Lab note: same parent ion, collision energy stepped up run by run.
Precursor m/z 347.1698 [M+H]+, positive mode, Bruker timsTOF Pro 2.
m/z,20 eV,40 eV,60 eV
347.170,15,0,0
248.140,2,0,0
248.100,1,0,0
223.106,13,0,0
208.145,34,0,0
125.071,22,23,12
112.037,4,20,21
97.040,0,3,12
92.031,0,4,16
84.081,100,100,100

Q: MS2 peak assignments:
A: 223.106 C9H14F3N2O+, 125.071 C6H9N2O+, 112.037 C3H5F3N+, 97.040 C4H5N2O+, 92.031 C3H4F2N+, 84.081 C5H10N+
Q: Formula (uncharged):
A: C15H21F3N4O2
Q: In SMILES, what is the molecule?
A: C1CC(c2nnc(C3CCCCN3C(=O)CNCC(F)(F)F)o2)C1
